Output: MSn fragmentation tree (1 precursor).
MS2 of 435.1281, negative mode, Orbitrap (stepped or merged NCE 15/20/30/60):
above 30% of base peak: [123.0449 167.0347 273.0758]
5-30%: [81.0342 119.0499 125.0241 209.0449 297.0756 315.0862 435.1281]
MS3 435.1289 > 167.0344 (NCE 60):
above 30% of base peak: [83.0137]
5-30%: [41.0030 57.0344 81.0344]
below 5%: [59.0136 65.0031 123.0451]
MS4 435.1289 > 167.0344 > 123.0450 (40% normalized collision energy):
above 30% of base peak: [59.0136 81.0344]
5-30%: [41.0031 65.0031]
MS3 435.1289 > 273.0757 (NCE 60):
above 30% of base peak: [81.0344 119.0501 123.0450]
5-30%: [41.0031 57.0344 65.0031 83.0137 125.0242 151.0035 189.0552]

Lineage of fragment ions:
C21H23O10- -(C13H16O6)-> C8H7O4- -(CO2)-> C7H7O2-
C21H23O10- -(C6H10O5)-> C15H13O5-
{"adduct": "[M-H]-", "formula": "C21H24O10", "class": "Phenylpropanoids and polyketides > Flavonoids > Flavonoid glycosides", "np_class": "Shikimates and Phenylpropanoids; Flavonoids", "name": "Trilobatin", "smiles": "O=C(CCc1ccc(O)cc1)c1c(O)cc(OC2OC(CO)C(O)C(O)C2O)cc1O"}
